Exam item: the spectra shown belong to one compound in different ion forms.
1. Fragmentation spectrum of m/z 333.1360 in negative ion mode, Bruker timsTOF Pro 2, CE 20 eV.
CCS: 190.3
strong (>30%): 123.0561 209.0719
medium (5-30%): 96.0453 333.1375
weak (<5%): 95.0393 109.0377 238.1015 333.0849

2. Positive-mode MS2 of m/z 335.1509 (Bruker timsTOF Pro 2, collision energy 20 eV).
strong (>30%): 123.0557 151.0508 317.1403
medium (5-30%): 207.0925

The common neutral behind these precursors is 334.1433 from 333.1360 as [M-H]-; 334.1436 from 335.1509 as [M+H]+.
1. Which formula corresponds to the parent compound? C19H18N4O2
2. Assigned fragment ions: from the [M-H]- precursor, 209.0719 C13H9N2O-, 123.0561 C6H7N2O-
3. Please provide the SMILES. c1(NC(=O)Cn2nc(C)ccc2=O)ccccc1Nc1ccccc1
